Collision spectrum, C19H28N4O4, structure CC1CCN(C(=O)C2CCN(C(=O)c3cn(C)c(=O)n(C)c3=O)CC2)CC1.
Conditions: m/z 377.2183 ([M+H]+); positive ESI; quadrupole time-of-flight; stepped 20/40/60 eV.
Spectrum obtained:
100.113:82[C6H14N+] 110.024:22[C5H4NO2+] 167.046:999[C7H7N2O3+] 194.154:37[C12H20NO+] 196.072:50[C8H10N3O3+] 237.160:66[C13H21N2O2+] 250.119:37[C12H16N3O3+] 278.114:121[C13H16N3O4+] 377.219:669[C19H29N4O4+]
